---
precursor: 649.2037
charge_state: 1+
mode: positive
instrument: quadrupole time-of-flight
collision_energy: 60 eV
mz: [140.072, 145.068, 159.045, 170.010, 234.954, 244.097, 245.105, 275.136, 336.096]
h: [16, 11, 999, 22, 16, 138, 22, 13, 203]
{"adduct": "[2M+Na]+", "formula": "C16H15N3O4", "fragments": "336.096 C16H15N3NaO4+; 244.097 C14H14NO3+; 159.045 C10H7O2+", "groups": "amide, benzene ring, morpholine, furan", "smiles": "Cc1cccc2cc(C(=O)N3CCOCC3c3ncon3)oc12"}
